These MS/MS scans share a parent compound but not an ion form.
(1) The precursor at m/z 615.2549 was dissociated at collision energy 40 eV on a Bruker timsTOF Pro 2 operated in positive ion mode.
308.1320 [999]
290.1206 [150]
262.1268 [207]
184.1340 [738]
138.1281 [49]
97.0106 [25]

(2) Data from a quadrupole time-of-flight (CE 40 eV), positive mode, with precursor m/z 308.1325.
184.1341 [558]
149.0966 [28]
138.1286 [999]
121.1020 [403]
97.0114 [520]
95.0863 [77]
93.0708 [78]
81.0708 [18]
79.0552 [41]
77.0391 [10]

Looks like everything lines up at 307.1238 from 615.2549 as [2M+H]+; 307.1252 from 308.1325 as [M+H]+ neutral.
FORMULA: C16H21NO3S
FRAGMENTS: from the [2M+H]+ precursor, 308.1320 C16H22NO3S+; 290.1206 C16H20NO2S+; 262.1268 C15H20NOS+; 184.1340 C10H18NO2+; 138.1281 C9H16N+
SMILES: O=C(O)C1CCC2CCCCC2N1C(=O)Cc1ccsc1
